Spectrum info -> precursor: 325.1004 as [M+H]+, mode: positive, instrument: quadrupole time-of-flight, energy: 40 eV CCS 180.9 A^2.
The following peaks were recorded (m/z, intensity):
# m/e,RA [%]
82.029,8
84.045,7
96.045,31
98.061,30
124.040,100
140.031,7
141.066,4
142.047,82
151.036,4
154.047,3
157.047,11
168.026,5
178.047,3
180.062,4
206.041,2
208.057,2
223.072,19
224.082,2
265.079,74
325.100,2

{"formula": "C15H14F2N2O4", "smiles": "COC(=O)C(NC(=O)c1oc(C)nc1C)c1ccc(F)c(F)c1"}
